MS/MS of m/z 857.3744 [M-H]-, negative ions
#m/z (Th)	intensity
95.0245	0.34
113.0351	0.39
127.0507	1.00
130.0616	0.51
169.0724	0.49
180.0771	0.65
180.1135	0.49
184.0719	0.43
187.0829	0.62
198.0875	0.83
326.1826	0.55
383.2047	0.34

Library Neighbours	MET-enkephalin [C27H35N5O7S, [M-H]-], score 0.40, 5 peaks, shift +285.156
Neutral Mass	858.3832
Formula	C33H54N12O15
Fragments	198.0875 C8H12N3O3-; 187.0829 C6H11N4O3-; 180.0771 C8H10N3O2-; 130.0616 C4H8N3O2-; 127.0507 C5H7N2O2-
Groups	carboxylic acid, amide, lactam, alcohol, primary amine
Smiles	CC(NC(=O)C1CCC(=O)N1)C(=O)NC(CCCCN)C(=O)NC(CO)C(=O)NC(CCC(N)=O)C(=O)NCC(=O)NCC(=O)NC(CO)C(=O)NC(CC(N)=O)C(=O)O
Name	Nonathymulin
Instrument	Orbitrap ID-X
Collision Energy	merged NCE 20/45/60
